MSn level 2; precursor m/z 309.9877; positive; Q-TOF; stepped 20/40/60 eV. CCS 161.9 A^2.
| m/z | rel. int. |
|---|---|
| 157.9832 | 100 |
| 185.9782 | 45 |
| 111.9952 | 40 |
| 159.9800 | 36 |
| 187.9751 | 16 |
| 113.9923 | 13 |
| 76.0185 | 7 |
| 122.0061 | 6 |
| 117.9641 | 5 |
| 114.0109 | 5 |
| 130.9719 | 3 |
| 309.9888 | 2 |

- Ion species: [M+H]+
- Calculate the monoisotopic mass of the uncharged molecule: 308.9797
- Which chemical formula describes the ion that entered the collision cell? C12H9ClN3OS2+
- Determine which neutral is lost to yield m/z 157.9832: C6H4N2OS
- Formula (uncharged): C12H8ClN3OS2
- Give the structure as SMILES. Clc1cccnc1SCc1nc(-c2cccs2)no1
